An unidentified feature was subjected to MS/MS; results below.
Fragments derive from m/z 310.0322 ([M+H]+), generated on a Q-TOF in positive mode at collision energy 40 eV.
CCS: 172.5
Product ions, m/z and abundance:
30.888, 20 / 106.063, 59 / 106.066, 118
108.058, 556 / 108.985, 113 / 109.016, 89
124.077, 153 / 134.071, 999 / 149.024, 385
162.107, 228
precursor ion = C11H14ClFNO4S+
formula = C11H13ClFNO4S
rdbe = 5
smiles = CCCN(CC(=O)O)S(=O)(=O)c1ccc(F)c(Cl)c1
name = 2-(N-propyl-3-chloro-4-fluorobenzenesulfonamido)acetic acid
